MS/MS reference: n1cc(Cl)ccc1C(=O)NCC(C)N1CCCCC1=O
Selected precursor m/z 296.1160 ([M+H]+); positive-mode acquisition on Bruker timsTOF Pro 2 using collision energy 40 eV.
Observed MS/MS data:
140.107=1000 C8H14NO+
111.995=193 C5H3ClN+
112.113=149 C7H14N+
139.990=149 C6H3ClNO+
82.066=63 C5H8N+
179.038=54 C9H8ClN2+
96.081=37 C6H10N+
197.048=33 C9H10ClN2O+
